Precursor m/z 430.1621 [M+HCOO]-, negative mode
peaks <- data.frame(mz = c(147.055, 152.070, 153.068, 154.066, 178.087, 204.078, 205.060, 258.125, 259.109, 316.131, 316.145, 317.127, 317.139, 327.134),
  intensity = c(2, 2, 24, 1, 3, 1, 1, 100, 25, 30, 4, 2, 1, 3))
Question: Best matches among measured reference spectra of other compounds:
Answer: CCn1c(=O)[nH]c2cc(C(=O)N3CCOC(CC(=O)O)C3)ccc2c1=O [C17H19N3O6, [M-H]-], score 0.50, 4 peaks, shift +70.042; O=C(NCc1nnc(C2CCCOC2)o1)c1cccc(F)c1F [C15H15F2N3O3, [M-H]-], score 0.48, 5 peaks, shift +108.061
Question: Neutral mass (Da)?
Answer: 385.1638
Question: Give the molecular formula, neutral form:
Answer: C20H23N3O5
Question: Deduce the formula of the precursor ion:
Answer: C21H24N3O7-
Question: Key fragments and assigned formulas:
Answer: 327.134 C18H19N2O4-; 316.131 C16H18N3O4-; 259.109 C14H15N2O3-; 258.125 C14H16N3O2-; 178.087 C10H12NO2-; 153.068 C7H9N2O2-
Question: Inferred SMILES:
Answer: NC(=O)COc1cccc(CNC(=O)C2CCCCN2C(=O)c2ccco2)c1
Question: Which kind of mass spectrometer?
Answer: Bruker timsTOF Pro 2
Question: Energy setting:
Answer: 40 eV
Question: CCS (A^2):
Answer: 197.1
